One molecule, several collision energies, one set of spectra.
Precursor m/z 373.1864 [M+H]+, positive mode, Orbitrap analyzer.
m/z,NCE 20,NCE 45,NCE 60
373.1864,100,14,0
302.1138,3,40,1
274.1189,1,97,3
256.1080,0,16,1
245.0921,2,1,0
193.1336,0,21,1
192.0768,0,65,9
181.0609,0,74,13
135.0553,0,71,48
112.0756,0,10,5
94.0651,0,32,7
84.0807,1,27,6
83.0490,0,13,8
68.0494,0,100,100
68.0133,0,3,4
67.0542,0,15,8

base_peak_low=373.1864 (C19H25N4O4+); base_peak_high=68.0494 (C4H6N+)
Based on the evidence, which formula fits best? C19H24N4O4. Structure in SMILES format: O=C(c1cc(=O)[nH]c(C2CC2)n1)N1CC2COCC2(C(=O)N2CCCC2)C1.
